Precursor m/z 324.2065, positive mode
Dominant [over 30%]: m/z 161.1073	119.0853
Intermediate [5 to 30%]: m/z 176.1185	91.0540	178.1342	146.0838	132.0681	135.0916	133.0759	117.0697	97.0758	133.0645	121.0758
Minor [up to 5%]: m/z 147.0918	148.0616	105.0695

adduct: [M+H]+
neutral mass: 323.1998
formula: C20H25N3O
fragments: 178.1342 C10H16N3+, 176.1185 C10H14N3+, 161.1073 C10H13N2+, 146.0838 C9H10N2+, 135.0916 C8H11N2+, 132.0681 C8H8N2+, 119.0853 C9H11+, 91.0540 C7H7+
diagnostic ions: 91.0540 = benzyl/tropylium
smiles: CCc1ccc(CC(=O)N2CCC(c3nccc(C)n3)CC2)cc1
instrument: Orbitrap ID-X
collision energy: NCE 60%
